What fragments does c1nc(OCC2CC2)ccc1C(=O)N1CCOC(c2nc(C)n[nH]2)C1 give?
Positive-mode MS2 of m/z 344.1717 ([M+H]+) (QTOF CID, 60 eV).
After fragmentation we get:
faint, ≤ 5 % | 169.1105
moderate, 5–30 % | 66.0339 / 77.0389 / 81.0448 / 98.0715 / 126.0663
intense, > 30 % | 94.0289 / 122.0241
